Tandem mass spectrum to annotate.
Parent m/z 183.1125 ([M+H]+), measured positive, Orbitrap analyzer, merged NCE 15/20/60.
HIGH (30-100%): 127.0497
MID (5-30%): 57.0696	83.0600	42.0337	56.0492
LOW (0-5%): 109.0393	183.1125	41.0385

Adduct [M+H]+ -> M = 183.1125 - 1.0073 = 182.1052 Da
2 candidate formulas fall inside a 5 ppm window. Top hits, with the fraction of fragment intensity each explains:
C9H14N2O2 -1.7 ppm, 100%
C4H15ClN6 +3.0 ppm, 15%
Since C9H14N2O2 explains more fragment intensity than any rival, it was chosen (-1.7 ppm, RDBE 4).
Observed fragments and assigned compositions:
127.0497 C5H7N2O2+, loss of butene (C4H8)
109.0393 C5H5N2O+, loss of C4H10O
83.0600 C4H7N2+, loss of C5H8O2
57.0696 C4H9+, loss of C5H6N2O2; butyl cation
Matched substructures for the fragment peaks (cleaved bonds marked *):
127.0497 *n1ncc(C(=O)O)c1C
109.0393 *C(=O)c1cnn(*)c1C
83.0600 *c1cnn(*)c1C
57.0696 *C(C)(C)C
The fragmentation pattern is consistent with C(C)(C)(C)n1ncc(C(=O)O)c1C, formula C9H14N2O2.
